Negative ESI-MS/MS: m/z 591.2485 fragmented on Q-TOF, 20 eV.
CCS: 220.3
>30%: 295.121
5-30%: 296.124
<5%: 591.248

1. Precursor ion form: [2M-H]-
2. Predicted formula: C16H16N4O2
3. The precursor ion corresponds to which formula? C32H31N8O4-
